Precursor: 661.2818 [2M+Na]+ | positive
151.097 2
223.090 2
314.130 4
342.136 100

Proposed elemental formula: C15H21N5OS
Detected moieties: amide; thioether; benzene ring
What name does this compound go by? N-(2-methylpropyl)-2-{[(1-phenyl-1H-1,2,3,4-tetrazol-5-yl)methyl]sulfanyl}propanamide
Annotation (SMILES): CC(C)CNC(=O)C(C)SCc1nnnn1-c1ccccc1
Instrument: Bruker timsTOF Pro 2
Collision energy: 40 eV
CCS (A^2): 260.4
